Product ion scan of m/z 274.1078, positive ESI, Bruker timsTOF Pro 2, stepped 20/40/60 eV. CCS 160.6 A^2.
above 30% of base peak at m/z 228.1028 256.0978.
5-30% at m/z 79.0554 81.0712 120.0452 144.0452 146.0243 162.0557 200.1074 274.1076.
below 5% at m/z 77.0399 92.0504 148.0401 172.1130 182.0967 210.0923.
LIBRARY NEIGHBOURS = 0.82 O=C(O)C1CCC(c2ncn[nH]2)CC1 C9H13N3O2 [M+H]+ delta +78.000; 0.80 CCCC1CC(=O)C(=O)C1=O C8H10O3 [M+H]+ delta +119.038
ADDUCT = [M+H-NH3]+
FORMULA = C15H18N2O4
NEUTRAL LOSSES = H2O (water) to 256.0978; CH2O2 (formic acid (or H2O + CO)) to 228.1028
RDBE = 8
SMILES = NC(=O)c1ccccc1NC(=O)CC1(C(=O)O)CCCC1
